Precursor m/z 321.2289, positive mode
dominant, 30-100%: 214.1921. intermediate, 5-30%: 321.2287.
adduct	[M+H]+
candidate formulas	C17H28N4O2 (+1.2 ppm), C17H36OS2 (+2.7 ppm), C15H33N2O3P (-3.9 ppm), C16H33ClN2O2 (-4.5 ppm), C15H27F3N4 (+8.9 ppm); 13 CHNOPSFCl formulas within 10 ppm
formula	C17H28N4O2
fragments	214.1921 C11H24N3O+
groups	amide; tertiary amine; piperazine; morpholine
smiles	CCN1CCOC(CN2CCN(C(=O)c3[nH]ccc3C)CC2)C1
instrument	Bruker timsTOF Pro 2
collision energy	20 eV
ccs	178.2
